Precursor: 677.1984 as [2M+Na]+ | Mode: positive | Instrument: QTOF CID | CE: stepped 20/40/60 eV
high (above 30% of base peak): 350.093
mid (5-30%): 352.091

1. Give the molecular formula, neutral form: C17H17N3O2S
